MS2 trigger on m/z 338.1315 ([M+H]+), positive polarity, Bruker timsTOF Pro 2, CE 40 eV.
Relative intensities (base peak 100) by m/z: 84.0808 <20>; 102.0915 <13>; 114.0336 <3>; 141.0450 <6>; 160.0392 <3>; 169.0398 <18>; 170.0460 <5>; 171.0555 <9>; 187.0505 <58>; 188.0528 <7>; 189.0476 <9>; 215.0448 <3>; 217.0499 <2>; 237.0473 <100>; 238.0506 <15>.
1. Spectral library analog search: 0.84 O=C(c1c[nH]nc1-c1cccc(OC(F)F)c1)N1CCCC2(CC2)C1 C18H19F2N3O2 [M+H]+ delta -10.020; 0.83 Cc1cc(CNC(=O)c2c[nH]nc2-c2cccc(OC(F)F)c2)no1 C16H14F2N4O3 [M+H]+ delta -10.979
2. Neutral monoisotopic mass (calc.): 337.1238
3. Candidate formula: C16H17F2N3O3
4. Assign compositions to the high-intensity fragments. 237.0473 C11H7F2N2O2+; 187.0505 C10H7N2O2+; 84.0808 C5H10N+
5. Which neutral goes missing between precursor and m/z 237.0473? C5H11NO
6. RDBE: 9
7. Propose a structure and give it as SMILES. O=C(c1c[nH]nc1-c1cccc(OC(F)F)c1)N1CCC(O)CC1
